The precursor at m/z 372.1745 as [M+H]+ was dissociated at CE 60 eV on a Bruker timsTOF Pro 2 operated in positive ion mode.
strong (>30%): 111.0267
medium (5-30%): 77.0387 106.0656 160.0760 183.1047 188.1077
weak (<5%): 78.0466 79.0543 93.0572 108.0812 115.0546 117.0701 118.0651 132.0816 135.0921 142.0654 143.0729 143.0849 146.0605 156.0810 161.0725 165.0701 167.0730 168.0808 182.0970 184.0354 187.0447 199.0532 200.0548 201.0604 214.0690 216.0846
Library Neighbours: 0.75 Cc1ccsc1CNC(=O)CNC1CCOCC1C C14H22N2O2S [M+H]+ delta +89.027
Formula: C20H25N3O2S
Fragments: 188.1077 C12H14NO+, 160.0760 C10H10NO+, 111.0267 C6H7S+, 106.0656 C7H8N+, 77.0387 C6H5+
Name: N-{3-[({methyl[(3-methylthiophen-2-yl)methyl]carbamoyl}amino)methyl]phenyl}cyclobutanecarboxamide
Smiles: Cc1ccsc1CN(C)C(=O)NCc1cccc(NC(=O)C2CCC2)c1
